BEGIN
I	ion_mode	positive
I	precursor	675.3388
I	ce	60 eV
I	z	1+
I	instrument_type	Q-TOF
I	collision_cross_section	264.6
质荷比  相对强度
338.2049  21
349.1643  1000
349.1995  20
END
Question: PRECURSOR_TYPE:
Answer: [2M+Na]+
Question: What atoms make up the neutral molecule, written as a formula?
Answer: C18H22N4O2
Question: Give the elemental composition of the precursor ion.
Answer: C36H44N8NaO4+
Question: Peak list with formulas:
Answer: 349.1643 C18H22N4NaO2+
